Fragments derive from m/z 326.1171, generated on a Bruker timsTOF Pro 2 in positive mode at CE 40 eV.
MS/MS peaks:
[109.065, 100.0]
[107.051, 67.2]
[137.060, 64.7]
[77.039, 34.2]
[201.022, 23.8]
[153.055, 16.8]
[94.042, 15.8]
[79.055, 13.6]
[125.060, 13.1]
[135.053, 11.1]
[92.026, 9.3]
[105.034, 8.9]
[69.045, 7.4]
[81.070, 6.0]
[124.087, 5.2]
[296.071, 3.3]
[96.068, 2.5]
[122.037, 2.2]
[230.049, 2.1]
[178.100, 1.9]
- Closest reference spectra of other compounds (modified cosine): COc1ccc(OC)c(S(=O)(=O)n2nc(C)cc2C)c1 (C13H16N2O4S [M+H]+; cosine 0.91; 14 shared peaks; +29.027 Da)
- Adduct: [M+H]+
- Which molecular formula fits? C14H19N3O4S
- What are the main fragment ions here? 137.060 C8H9O2+; 109.065 C7H9O+; 77.039 C6H5+
- Inferred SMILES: c1cn(CCCNS(=O)(=O)c2cc(OC)ccc2OC)cn1
